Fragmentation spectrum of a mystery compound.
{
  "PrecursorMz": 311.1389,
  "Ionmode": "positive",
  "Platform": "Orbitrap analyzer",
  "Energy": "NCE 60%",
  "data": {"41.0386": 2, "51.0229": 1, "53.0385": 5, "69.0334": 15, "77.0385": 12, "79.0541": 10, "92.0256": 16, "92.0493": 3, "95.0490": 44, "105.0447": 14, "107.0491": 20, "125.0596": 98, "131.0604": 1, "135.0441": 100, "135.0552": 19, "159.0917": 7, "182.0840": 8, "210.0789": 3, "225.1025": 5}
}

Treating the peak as [M+H]+ leaves a neutral of 311.1389 - 1.0073 = 310.1316 Da.
Within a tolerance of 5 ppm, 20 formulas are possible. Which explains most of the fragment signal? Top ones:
C18H18N2O3 -0.4 ppm, 100%
C12H19N6O2P +2.9 ppm, 100%
C11H15FN8O2 +4.6 ppm, 100%
Tied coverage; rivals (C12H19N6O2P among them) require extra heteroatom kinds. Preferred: C18H18N2O3, -0.4 ppm, RDBE 11.
Consistent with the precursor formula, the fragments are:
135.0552 C7H7N2O+, loss of C11H12O2
135.0441 C8H7O2+, loss of C10H12N2O; methylenedioxybenzyl or methoxybenzoyl
107.0491 C7H7O+, loss of C11H12N2O2
95.0490 C6H7O+, loss of C12H12N2O2
92.0256 C6H4O+, loss of C12H15N2O2
Interpreted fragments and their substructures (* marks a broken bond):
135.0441 *C(=O)c1cccc(OC)c1
107.0491 *c1cccc(OC)c1
95.0490 *Oc1cccc(*)c1
92.0256 *Oc1cccc(*)c1
Result: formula C18H18N2O3, SMILES C1(C)CC(=O)Nc2ccccc2N1C(=O)c1cccc(OC)c1
